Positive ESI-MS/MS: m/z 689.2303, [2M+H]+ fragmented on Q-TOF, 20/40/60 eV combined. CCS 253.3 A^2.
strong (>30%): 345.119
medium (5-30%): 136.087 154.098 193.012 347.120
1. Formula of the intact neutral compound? C17H17FN4OS
2. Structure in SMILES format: Cc1c(C(=O)NC2CCc3nnc(C)n3C2)sc2cccc(F)c12
3. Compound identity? 4-fluoro-3-methyl-N-{3-methyl-5H,6H,7H,8H-[1,2,4]triazolo[4,3-a]pyridin-6-yl}-1-benzothiophene-2-carboxamide
